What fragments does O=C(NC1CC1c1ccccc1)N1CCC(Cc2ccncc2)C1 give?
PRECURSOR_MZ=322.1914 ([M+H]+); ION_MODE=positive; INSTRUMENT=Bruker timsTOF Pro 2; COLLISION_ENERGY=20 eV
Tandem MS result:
(322.192,28) = C20H24N3O+
(218.130,6) = C12H16N3O+
(206.129,3) = C11H16N3O+
(189.103,100) = C11H13N2O+
(146.097,17) = C10H12N+
(144.082,3) = C10H10N+
(117.071,3) = C9H9+
Ion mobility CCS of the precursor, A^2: 168.9
